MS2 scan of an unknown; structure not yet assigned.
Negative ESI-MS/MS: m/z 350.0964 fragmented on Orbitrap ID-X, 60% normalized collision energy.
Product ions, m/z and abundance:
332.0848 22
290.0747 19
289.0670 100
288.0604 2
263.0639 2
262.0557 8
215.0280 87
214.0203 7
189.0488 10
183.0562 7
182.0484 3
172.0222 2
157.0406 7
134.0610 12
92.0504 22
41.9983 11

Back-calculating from [M-H]-, 350.0964 + 1.0073 yields a neutral mass of 351.1037 Da.
Formula: C19H17N3O2S, -1.3 ppm, RDBE 13 (one of 44 candidates at 5 ppm).
Proposed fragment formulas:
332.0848 C19H14N3OS-, loss of water (H2O)
290.0747 C17H12N3S-, loss of C2H4O2
215.0280 C11H7N2OS-, loss of C8H9NO
134.0610 C8H8NO-, loss of C11H8N2OS
92.0504 C6H6N-, loss of C13H10N2O2S
Give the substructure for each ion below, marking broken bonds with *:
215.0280 *C(=O)Nc1cc(-c2cccs2)ccc1N
134.0610 *c1ccc(NC(C)=O)cc1
Solution: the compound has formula C19H17N3O2S and SMILES CC(=O)Nc1ccc(C(=O)Nc2cc(-c3cccs3)ccc2N)cc1.
Caveat: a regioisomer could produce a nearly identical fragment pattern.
